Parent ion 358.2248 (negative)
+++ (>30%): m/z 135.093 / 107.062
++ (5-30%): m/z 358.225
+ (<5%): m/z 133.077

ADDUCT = [M-H]-
CANDIDATE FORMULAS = C19H29N5O2 (-0.1 ppm), C16H33ClF3N3 (+1.6 ppm), C14H29F4N5O (+3.5 ppm), C18H33NO6 (+3.6 ppm); 11 CHNOPSFCl formulas within 5 ppm
FORMULA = C19H29N5O2
SMILES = O=C(Cc1n[nH]c2c1CCCC2)NC1CCCN(C(=O)N2CCCC2)C1
INSTRUMENT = Orbitrap ID-X, MSn scans merged into one pseudo-MS2
COLLISION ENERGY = NCE 20/40/45/60 merged
